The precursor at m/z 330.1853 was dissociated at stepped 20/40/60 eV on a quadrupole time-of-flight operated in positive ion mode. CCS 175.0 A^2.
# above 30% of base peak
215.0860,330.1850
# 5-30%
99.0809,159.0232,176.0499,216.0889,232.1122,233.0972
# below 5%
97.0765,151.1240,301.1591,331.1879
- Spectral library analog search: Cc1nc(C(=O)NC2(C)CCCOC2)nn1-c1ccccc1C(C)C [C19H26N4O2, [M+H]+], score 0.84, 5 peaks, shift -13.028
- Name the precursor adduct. [M+H]+
- Empirical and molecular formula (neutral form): C15H27N3O3S
- Write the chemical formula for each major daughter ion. 301.1591 C14H25N2O3S+, 232.1122 C9H18N3O2S+, 215.0860 C9H15N2O2S+, 99.0809 C6H11O+, 97.0765 C5H9N2+
- RDBE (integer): 4
- SMILES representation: Cc1nn(CC(C)C)c(C)c1S(=O)(=O)NC(C)C1CCOC1
- Any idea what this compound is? 3,5-dimethyl-1-(2-methylpropyl)-N-[1-(oxolan-3-yl)ethyl]-1H-pyrazole-4-sulfonamide
